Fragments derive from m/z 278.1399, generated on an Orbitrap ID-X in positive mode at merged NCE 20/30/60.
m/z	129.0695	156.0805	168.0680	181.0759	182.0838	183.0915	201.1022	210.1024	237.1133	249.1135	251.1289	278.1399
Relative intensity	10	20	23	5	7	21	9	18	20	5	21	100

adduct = [M+H-2H2O]+
formula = C16H19N5O2
smiles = c1(C)nn(C)c(C)c1C(=O)NCCn1cc(-c2ccoc2)cn1
